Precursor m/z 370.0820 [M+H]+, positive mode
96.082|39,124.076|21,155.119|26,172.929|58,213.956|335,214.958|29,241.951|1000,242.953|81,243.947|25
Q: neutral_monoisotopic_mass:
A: 369.0736
Q: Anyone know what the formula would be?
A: C16H20ClN3OS2
Q: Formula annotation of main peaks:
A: 241.951 C9H5ClNOS2+; 213.956 C8H5ClNS2+; 96.082 C6H10N+
Q: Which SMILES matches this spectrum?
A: CNCC1CCCN(C(=O)c2sc(-c3ccc(Cl)s3)nc2C)C1
Q: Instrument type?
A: Bruker timsTOF Pro 2
Q: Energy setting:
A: 40 eV
Q: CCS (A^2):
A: 191.1
